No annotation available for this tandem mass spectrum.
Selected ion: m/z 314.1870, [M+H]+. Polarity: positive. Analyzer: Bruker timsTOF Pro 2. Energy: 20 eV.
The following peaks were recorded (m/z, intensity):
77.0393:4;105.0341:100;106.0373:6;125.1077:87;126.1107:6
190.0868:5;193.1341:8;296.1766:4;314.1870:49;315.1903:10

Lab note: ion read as [M+H]+, so M = 314.1870 - 1.0073 = 313.1797 Da.
Formula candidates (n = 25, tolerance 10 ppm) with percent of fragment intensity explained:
C15H24FN3O3 -1.4 ppm, 87%
C18H23N3O2 +2.2 ppm, 89%
C11H20FN9O +7.1 ppm, 85%
Looks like C18H23N3O2 is the answer: fragments fit, +2.2 ppm, RDBE 9.
Going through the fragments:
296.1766 C18H22N3O+, loss of water (H2O)
193.1341 C11H17N2O+, loss of C7H7NO
125.1077 C7H13N2+, loss of C11H11NO2
105.0341 C7H5O+, loss of C11H19N3O; benzoyl
77.0393 C6H5+, loss of C12H19N3O2; phenyl
Taken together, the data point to N-[3-(3-cyclohexyl-1,2,4-oxadiazol-5-yl)propyl]benzamide (C18H23N3O2; O=C(NCCCc1nc(C2CCCCC2)no1)c1ccccc1).
